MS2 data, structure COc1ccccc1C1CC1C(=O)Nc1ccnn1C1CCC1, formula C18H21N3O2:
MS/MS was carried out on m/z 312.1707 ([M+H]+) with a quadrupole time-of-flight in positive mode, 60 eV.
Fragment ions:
strong (>30%): 84.0567 [C3H6N3+] 91.0552 [C7H7+] 115.0552 [C9H7+] 131.0503 [C9H7O+] 132.0575 [C7H6N3+] 160.0529 [C8H6N3O+]
medium (5-30%): 96.0564 [C4H6N3+] 103.0551 [C8H7+] 104.0626 [C8H8+] 107.0503 [C7H7O+] 110.0352 [C4H4N3O+] 117.0703 [C9H9+] 127.0551 [C10H7+] 128.0622 [C10H8+] 142.0423 [C8H4N3+] 143.0497 [C10H7O+] 144.0576 [C8H6N3+] 147.0814 [C10H11O+]
Ion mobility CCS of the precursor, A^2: 178.2
